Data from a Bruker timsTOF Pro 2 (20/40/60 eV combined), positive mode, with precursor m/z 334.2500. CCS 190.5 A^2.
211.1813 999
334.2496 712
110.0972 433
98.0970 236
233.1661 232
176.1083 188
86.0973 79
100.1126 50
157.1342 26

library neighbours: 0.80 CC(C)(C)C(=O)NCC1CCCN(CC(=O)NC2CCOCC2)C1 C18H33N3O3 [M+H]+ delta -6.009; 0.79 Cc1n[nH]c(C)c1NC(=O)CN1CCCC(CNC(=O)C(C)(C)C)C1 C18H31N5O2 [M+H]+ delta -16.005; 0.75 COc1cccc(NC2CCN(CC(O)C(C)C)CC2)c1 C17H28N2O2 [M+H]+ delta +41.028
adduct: [M+H]+
candidate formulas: C18H36ClNO2 (-2.2 ppm), C19H31N3O2 (+3.3 ppm), C16H35N3O2S (-6.8 ppm); 10 CHNOPSFCl formulas within 10 ppm
formula: C19H31N3O2
fragments: 211.1813 C12H23N2O+; 110.0972 C7H12N+; 98.0970 C6H12N+
groups: amide; methoxy; tertiary amine; aniline nitrogen; benzene ring; piperidine
smiles: COc1cccc(NC2CCN(C(C)C(=O)NCC(C)C)CC2)c1
